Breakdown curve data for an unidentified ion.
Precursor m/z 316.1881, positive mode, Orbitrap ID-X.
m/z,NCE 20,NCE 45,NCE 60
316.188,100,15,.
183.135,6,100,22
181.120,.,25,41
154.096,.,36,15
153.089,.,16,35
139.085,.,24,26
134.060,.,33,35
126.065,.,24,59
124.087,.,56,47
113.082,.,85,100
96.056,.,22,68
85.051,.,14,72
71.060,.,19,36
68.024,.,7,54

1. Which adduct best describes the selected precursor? [M+H]+
2. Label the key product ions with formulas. 183.135 C7H15N6+; 181.120 C7H13N6+; 154.096 C5H10N6+; 153.089 C5H9N6+; 139.085 C5H9N5+; 134.060 C8H8NO+
3. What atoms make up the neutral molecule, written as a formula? C15H21N7O
4. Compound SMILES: CCNc1nc(NCC)nc(NN=Cc2ccc(OC)cc2)n1
